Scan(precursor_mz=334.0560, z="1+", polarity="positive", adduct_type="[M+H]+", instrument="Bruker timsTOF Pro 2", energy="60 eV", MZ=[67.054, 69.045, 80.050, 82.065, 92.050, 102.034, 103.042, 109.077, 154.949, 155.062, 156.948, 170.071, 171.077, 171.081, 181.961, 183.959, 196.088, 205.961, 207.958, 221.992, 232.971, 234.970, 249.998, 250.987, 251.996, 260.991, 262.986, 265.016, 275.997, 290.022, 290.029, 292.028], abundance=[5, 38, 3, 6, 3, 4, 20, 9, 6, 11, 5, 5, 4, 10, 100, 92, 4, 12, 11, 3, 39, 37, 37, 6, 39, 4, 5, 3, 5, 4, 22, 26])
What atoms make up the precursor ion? C15H17BrN3O+
Peak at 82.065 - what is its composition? C5H8N+
Which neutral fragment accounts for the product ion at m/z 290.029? C2H4O
Empirical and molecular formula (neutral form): C15H16BrN3O
Contained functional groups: alcohol, aniline nitrogen, benzene ring, pyrimidine, aryl bromide
Compound: (1s,3s)-3-({[2-(4-bromophenyl)pyrimidin-4-yl]amino}methyl)cyclobutan-1-ol
Tentative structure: OC1CC(CNc2ccnc(-c3ccc(Br)cc3)n2)C1
